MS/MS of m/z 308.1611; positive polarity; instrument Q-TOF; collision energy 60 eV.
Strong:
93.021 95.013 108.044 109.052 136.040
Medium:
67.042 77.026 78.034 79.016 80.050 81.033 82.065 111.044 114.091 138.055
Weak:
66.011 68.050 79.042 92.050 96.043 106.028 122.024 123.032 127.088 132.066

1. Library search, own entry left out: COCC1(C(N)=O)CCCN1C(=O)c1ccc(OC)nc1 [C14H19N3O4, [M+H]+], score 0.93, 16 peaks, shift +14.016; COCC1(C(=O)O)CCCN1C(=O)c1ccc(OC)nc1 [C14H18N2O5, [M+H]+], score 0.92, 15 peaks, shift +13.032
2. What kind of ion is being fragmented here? [M+H]+
3. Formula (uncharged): C15H21N3O4
4. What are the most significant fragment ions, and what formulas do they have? 136.040 C7H6NO2+, 109.052 C6H7NO+, 108.044 C6H6NO+
5. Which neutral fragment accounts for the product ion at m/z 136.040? C8H16N2O2
6. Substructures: amide, methoxy, pyridine, pyrrolidine
7. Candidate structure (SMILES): n1cc(C(=O)N2CCCC2(COC)C(=O)NC)ccc1OC
